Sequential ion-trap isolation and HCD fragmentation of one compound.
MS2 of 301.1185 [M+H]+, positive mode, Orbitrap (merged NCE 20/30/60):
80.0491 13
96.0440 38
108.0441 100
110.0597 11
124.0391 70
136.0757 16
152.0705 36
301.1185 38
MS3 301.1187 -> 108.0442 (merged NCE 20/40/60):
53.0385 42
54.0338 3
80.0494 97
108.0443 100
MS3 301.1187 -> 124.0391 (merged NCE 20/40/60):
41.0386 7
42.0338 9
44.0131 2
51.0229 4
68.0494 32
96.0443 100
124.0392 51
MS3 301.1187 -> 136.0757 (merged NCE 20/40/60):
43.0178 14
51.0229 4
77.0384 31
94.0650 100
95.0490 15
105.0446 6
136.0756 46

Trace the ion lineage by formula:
C16H17N2O4+ -(C10H11NO3)-> C6H6NO+
C16H17N2O4+ -(C10H11NO2)-> C6H6NO2+
C16H17N2O4+ -(C8H7NO3)-> C8H10NO+
formula	C16H16N2O4
name	N-(4-(4-Acetamido-2-hydroxyphenoxy)phenyl)acetamide
smiles	CC(=O)Nc1ccc(Oc2ccc(NC(C)=O)cc2O)cc1
